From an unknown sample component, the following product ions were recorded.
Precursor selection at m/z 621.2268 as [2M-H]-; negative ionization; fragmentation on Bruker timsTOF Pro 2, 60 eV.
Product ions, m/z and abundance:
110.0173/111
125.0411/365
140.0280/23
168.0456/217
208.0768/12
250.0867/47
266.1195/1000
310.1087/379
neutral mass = 311.1169
precursor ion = C30H35F2N2O10-
fragments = 266.1195 C14H17FNO3-, 125.0411 C7H6FO-, 110.0173 C6H3FO-
formula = C15H18FNO5
rdbe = 7
groups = carboxylic acid; amide; methoxy; benzene ring; aryl fluoride
smiles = COc1cc(C(=O)NC(C(=O)O)C2CCOCC2)ccc1F
